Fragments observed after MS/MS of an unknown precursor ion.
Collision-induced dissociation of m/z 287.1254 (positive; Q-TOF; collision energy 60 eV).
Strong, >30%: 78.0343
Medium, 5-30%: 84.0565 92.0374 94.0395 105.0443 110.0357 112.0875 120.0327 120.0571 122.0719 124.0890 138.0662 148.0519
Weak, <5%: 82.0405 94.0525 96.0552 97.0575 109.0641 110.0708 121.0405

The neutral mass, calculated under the [M+H]+ assumption, is 287.1254 - 1.0073 = 286.1181 Da.
Only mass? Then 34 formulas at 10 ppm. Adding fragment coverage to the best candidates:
C13H14N6O2 +1.0 ppm, 99%
C10H15FN6O3 -2.9 ppm, 99%
C11H19N4O3P -4.7 ppm, 99%
C12H19ClN4O2 -5.3 ppm, 99%
C12H18N2O6 +5.7 ppm, 99%
C13H14N6O2 or C12H18N2O6? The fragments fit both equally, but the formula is C13H14N6O2 (+1.0 ppm, RDBE 10).
What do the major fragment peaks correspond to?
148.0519 C7H6N3O+, loss of C6H9N3O
122.0719 C6H8N3+, loss of C7H7N3O2
120.0571 C6H6N3+, loss of C7H9N3O2
110.0357 C4H4N3O+, loss of C9H11N3O
94.0395 C4H4N3+, loss of C9H11N3O2
92.0374 C5H4N2+, loss of C8H11N4O2
78.0343 C5H4N+, loss of C8H11N5O2
Fragment-to-structure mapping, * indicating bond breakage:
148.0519 *Cn1nc2ccccn2c1=O
110.0357 *C(=O)Nc1cc(*)n[nH]1
94.0395 *Cc1cc(N*)[nH]n1
Here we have N-(3-ethyl-1H-pyrazol-5-yl)-2-{3-oxo-2H,3H-[1,2,4]triazolo[4,3-a]pyridin-2-yl}acetamide, C13H14N6O2, whose SMILES is CCc1cc(NC(=O)Cn2nc3ccccn3c2=O)[nH]n1.
